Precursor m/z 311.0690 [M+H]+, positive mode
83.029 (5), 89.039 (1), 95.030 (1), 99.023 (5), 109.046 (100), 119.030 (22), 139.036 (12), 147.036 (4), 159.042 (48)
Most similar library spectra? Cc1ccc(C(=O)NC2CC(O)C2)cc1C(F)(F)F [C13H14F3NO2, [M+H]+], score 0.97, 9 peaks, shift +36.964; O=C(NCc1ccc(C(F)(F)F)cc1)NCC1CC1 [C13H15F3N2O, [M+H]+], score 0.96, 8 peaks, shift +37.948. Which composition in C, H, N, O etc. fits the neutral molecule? C11H13F3N2O3S. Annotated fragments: 159.042 C8H6F3+. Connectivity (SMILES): FC(F)(F)c1cc(S(=O)(=O)N(C)CC(N)=O)ccc1C. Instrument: Bruker timsTOF Pro 2. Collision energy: 60 eV. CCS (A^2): 165.0.
